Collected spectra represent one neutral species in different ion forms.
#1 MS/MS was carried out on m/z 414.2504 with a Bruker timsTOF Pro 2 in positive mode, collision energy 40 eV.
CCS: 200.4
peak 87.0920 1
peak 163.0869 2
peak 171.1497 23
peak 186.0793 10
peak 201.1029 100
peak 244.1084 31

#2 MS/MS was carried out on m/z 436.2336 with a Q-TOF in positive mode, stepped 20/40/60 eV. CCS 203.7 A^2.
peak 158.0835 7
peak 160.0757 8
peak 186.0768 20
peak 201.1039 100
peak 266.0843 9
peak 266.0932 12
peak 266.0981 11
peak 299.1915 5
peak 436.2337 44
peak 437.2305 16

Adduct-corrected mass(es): 413.2431 from 414.2504 as [M+H]+, 413.2444 from 436.2336 as [M+Na]+.
1. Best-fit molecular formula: C22H31N5O3
2. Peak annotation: from the [M+Na]+ precursor, 201.1039 C12H13N2O+, 158.0835 C10H10N2+
3. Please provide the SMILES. COc1cccc(C(NC(=O)N2CCN(CC3CCCO3)CC2)c2nccn2C)c1
